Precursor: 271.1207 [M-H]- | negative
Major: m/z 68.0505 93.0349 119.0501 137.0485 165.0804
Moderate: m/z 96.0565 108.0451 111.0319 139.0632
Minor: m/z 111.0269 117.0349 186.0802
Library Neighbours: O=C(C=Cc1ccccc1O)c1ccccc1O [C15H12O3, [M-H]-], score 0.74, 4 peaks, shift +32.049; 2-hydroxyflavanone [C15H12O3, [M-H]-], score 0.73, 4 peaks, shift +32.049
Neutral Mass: 272.1273
Formula: C14H16N4O2
Fragments: 139.0632 C5H7N4O-, 137.0485 C5H5N4O-, 119.0501 C8H7O-, 117.0349 C8H5O-, 111.0319 C3H3N4O-, 96.0565 C4H6N3-, 93.0349 C6H5O-, 68.0505 C4H6N-
Rdbe: 9
Smiles: CCn1nncc1C(=O)NCC1Cc2ccccc2O1
Name: N-[(2,3-dihydro-1-benzofuran-2-yl)methyl]-1-ethyl-1H-1,2,3-triazole-5-carboxamide
Instrument: Bruker timsTOF Pro 2
Collision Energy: 40 eV
Ccs: 167.2
